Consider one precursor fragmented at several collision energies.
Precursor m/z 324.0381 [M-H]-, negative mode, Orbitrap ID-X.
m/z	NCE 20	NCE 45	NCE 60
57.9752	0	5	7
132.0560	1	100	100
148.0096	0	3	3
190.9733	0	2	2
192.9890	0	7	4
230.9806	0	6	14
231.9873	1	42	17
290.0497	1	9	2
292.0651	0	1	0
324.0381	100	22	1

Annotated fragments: 231.9873 C9H4N4S2-, 230.9806 C9H3N4S2-. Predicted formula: C15H11N5S2. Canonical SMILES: n1snc2ccc(-c3csc(Nc4cnccc4C)n3)cc12.
